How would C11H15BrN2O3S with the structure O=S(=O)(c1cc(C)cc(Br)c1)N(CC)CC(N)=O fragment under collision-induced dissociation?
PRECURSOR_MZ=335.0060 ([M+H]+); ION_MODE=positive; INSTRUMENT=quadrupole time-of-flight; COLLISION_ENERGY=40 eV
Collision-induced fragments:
BIG PEAKS, 30-100%: 168.9664
MID-SIZE PEAKS, 5-30%: 232.9235, 90.0468, 89.0387
SMALL PEAKS, 0-5%: 85.0760
CCS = 164.4
